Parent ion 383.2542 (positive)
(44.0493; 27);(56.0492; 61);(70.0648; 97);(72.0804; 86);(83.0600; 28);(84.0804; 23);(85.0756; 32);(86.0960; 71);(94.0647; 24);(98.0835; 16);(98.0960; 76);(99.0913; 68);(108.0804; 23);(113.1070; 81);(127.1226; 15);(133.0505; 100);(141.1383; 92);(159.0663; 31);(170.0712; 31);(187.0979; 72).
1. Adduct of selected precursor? [M+H]+
2. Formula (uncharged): C21H30N6O
3. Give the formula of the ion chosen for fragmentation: C21H31N6O+
4. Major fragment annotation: 141.1383 C8H17N2+, 133.0505 C6H5N4+, 113.1070 C6H13N2+, 72.0804 C4H10N+, 70.0648 C4H8N+
5. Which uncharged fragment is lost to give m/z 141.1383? C13H14N4O
6. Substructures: tertiary amine, nitrile, piperidine, piperazine, alkyne
7. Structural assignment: CC(C)N1CCN(CC#CCOC2CCN(c3nccnc3C#N)CC2)CC1
8. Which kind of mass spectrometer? Orbitrap ID-X
9. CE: NCE 60%
